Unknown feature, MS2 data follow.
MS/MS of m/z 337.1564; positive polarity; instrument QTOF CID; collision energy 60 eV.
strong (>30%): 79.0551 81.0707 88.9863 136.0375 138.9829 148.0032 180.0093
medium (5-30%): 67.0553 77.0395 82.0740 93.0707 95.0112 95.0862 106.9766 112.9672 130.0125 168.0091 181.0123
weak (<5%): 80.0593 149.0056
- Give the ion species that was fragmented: [M+H]+
- Monoisotopic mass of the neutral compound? 336.1483
- Based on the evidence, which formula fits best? C15H23F3N2OS
- Unsaturation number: 4
- Present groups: alcohol; secondary amine; thiazole; trifluoromethyl
- In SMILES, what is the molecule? Cc1nc(C(F)(F)F)c(CNC(CCO)C2CCCCC2)s1
- Identity: 3-cyclohexyl-3-({[2-methyl-4-(trifluoromethyl)-1,3-thiazol-5-yl]methyl}amino)propan-1-ol
